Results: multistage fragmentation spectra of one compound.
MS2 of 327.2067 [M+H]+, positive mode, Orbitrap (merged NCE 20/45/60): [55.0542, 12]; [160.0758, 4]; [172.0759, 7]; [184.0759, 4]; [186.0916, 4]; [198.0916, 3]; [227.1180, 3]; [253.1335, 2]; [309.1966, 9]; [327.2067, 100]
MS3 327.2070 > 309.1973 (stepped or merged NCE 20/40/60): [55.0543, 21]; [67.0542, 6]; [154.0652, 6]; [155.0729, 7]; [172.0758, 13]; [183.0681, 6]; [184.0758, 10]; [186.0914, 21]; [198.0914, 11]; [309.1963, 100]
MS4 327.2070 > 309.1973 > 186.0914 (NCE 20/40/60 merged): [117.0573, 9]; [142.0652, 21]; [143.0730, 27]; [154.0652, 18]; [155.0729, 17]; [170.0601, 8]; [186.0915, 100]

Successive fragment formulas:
C20H27N2O2+ -(H2O)-> C20H25N2O+ -(C8H13N)-> C12H12NO+
Question: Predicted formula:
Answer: C20H26N2O2
Question: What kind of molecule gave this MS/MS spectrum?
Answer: Cinchona alkaloids
Question: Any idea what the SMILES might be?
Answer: c1cc2nccc(C(O)C3CC4CCN3CC4CC)c2cc1OC
Question: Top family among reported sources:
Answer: Rubiaceae
